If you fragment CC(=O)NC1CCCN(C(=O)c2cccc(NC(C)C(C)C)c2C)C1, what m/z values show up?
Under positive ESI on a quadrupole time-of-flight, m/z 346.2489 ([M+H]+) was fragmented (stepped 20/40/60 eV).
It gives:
m/z	height	Ion
77.0391	4	C6H5+
79.0547	6
106.0661	23	C7H8N+
118.0661	3	C8H8N+
133.0911	4	C9H11N+
134.0611	12	C8H8NO+
134.0973	4	C9H12N+
146.0974	3	C10H12N+
176.1443	12	C12H18N+
204.1391	100	C13H18NO+
276.1705	4	C15H22N3O2+
346.2491	12	C20H32N3O2+
CCS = 182.9
